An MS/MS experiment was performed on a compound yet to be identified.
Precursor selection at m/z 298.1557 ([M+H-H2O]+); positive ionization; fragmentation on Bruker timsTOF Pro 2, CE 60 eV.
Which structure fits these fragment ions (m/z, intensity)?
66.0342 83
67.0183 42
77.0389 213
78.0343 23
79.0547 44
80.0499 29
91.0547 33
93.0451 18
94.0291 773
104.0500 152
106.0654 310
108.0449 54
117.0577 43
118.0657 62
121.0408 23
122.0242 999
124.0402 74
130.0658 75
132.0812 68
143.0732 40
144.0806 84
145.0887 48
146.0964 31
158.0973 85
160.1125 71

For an [M+H-H2O]+ ion, the uncharged species has mass 298.1557 + 17.0033 = 315.1590 Da.
At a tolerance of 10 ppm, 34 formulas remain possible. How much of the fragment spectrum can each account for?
C14H22FN3O4 -1.4 ppm, 100%
C17H21N3O3 +2.2 ppm, 100%
C15H26NO4P -3.0 ppm, 99%
C14H25N3O3S -8.5 ppm, 100%
Result: C17H21N3O3 (+2.2 ppm, RDBE 9). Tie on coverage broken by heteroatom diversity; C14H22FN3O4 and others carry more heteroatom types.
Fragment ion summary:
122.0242 C6H4NO2+, loss of C11H16N2
106.0654 C7H8N+, loss of C10H12N2O2
104.0500 C7H6N+, loss of C10H14N2O2
94.0291 C5H4NO+, loss of C12H16N2O
77.0389 C6H5+, loss of C11H15N3O2; phenyl
The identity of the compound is CCCc1noc(CCC(=O)NC2CCOc3ccccc32)n1, formula C17H21N3O3.
